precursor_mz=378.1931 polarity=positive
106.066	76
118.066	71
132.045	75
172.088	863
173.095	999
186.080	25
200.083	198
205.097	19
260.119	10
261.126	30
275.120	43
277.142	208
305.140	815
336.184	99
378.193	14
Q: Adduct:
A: [M+H]+
Q: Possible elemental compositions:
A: C12H25FN9O2P (+1.4 ppm), C21H23N5O2 (+1.7 ppm), C18H27ClF3N3 (+3.3 ppm), C18H33ClNO3P (-7.5 ppm), C19H33Cl2NO2 (-8.0 ppm); 61 CHNOPSFCl formulas within 10 ppm
Q: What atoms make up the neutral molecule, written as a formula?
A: C21H23N5O2
Q: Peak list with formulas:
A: 305.140 C18H17N4O+, 277.142 C17H17N4+, 172.088 C10H10N3+
Q: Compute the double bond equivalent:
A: 13
Q: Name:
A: N-methyl-N-({3-[2-(4-methyl-5-phenyl-4H-1,2,4-triazol-3-yl)acetamido]phenyl}methyl)acetamide
Q: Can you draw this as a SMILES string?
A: CC(=O)N(C)Cc1cccc(NC(=O)Cc2nnc(-c3ccccc3)n2C)c1
Q: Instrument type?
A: Bruker timsTOF Pro 2
Q: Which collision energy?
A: 40 eV
Q: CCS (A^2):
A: 191.0
